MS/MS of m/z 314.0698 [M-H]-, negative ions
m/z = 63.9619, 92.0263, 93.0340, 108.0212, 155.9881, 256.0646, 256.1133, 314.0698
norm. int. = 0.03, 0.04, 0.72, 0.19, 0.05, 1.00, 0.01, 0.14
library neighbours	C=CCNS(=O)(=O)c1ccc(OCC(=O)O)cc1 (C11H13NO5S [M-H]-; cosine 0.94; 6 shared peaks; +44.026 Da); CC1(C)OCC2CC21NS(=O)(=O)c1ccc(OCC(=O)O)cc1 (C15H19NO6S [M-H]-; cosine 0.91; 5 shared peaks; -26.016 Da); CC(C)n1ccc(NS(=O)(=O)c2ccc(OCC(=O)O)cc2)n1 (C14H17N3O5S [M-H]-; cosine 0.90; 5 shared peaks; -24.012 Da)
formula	C13H17NO6S
smiles	C1(C)(NS(=O)(=O)c2ccc(OCC(=O)O)cc2)CCOC1
instrument	Orbitrap ID-X
collision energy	stepped or merged NCE 15/20/60
